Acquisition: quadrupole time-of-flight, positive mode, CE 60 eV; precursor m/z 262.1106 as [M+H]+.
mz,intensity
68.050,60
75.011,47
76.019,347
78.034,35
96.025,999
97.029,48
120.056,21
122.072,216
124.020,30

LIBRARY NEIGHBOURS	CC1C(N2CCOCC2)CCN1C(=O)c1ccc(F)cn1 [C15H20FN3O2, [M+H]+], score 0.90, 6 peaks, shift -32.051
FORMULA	C12H12FN5O
PRECURSOR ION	C12H13FN5O+
FRAGMENTS	122.072 C6H8N3+, 96.025 C5H3FN+, 78.034 C5H4N+, 76.019 C5H2N+, 68.050 C4H6N+
RDBE	9
SMILES	O=C(NC1CCCn2ncnc21)c1cncc(F)c1
NAME	5-fluoro-N-{5H,6H,7H,8H-[1,2,4]triazolo[1,5-a]pyridin-8-yl}pyridine-3-carboxamide
